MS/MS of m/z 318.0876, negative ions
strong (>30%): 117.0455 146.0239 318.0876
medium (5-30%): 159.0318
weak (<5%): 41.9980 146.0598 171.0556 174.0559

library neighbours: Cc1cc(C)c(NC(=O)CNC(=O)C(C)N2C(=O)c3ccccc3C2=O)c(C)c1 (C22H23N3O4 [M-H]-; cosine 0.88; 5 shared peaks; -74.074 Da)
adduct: [M-H]-
neutral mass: 319.0957
candidate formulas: C13H22ClN3S2 (+1.6 ppm), C18H13N3O3 (-2.6 ppm), C10H20ClF2N3O2S (+5.0 ppm); 32 CHNOPSFCl formulas within 5 ppm
formula: C18H13N3O3
precursor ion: C18H12N3O3-
smiles: CC(C(=O)Nc1ccccc1C#N)N1C(=O)c2ccccc2C1=O
instrument: Orbitrap ID-X
collision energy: stepped or merged NCE 20/45/60
